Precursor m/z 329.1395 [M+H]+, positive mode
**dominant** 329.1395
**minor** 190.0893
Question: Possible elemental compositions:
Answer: C20H16N4O (-0.6 ppm), C11H22ClFN4O4 (+2.6 ppm), C15H16F4N4 (+3.4 ppm), C13H22F2O7 (-3.5 ppm), C9H18F6N4O2 (-3.6 ppm); 28 CHNOPSFCl formulas within 5 ppm
Question: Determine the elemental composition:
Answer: C20H16N4O
Question: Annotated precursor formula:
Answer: C20H17N4O+
Question: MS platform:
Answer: Orbitrap ID-X
Question: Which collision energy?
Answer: NCE 20
